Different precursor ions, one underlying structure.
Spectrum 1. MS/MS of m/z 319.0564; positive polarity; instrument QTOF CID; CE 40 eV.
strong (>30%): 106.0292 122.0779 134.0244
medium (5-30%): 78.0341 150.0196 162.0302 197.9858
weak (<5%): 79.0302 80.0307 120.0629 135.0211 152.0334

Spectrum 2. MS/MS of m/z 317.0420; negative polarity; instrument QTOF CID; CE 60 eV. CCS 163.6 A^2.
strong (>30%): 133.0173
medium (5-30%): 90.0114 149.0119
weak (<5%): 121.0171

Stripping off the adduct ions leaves 318.0491 from 319.0564 as [M+H]+, 318.0493 from 317.0420 as [M-H]-.
1. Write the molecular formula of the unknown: C12H12F2N2O4S
2. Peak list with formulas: from the [M+H]+ precursor, 197.9858 C7H4NO4S+, 122.0779 C5H10F2N+, 120.0629 C5H8F2N+, 106.0292 C6H4NO+, 78.0341 C5H4N+
3. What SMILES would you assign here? S(=O)(=O)(c1ccc2[nH]c(=O)oc2c1)N1CCCC1C(F)F
